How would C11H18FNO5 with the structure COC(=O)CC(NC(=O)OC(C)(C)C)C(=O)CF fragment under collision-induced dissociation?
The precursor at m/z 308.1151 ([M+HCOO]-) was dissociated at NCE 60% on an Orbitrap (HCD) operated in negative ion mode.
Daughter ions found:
Abundant	44.9978 [CHO2-]
Less abundant	136.0035 [C6H2NO3-], 64.0188 [C4H2N-], 41.9981 [CNO-]
